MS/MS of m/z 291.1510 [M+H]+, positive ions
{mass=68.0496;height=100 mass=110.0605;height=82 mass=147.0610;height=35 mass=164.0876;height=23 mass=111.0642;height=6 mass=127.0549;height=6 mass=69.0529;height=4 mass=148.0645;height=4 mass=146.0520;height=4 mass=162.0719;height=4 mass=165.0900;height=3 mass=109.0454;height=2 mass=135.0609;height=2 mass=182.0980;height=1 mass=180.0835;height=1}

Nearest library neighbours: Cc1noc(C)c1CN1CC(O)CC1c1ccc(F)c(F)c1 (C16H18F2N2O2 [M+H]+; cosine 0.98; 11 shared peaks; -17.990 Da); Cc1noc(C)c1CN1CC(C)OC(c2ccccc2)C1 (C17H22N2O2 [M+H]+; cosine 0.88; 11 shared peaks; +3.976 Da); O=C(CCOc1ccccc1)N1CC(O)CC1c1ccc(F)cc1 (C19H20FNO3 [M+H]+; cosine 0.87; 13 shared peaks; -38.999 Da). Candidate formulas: C9H19FN8S (-0.1 ppm), C11H22F4N2S (-0.9 ppm), C16H19FN2O2 (+2.3 ppm), C9H16F2N8O (+7.6 ppm); 19 CHNOPSFCl formulas within 10 ppm. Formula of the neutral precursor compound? C16H19FN2O2. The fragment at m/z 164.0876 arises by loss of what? C6H9NO2. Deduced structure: Fc1ccc(C2CC(O)CN2Cc2c(C)noc2C)cc1. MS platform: Bruker timsTOF Pro 2. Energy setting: 40 eV. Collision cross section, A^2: 165.2.
